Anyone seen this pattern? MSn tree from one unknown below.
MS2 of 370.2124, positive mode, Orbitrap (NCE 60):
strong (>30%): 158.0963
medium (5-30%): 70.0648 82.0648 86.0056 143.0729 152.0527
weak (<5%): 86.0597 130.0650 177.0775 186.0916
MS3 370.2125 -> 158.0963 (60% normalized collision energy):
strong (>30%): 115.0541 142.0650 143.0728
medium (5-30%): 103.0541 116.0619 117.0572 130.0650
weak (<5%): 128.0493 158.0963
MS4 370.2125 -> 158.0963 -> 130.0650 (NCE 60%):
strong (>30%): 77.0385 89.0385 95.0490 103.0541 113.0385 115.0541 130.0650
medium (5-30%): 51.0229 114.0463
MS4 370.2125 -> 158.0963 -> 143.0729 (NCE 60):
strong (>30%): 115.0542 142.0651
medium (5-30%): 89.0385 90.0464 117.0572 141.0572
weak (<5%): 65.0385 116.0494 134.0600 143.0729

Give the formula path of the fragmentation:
C21H28N3O3+ -(C10H16N2O3)-> C11H12N+ -(C2H4)-> C9H8N+
C21H28N3O3+ -(C10H16N2O3)-> C11H12N+ -(CH3)-> C10H9N+
Adduct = [M+H]+
Formula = C21H27N3O3
Smiles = CCc1cccc2c(CC(=O)N3CCC4(CC3)NC(=O)C(CC)O4)c[nH]c12
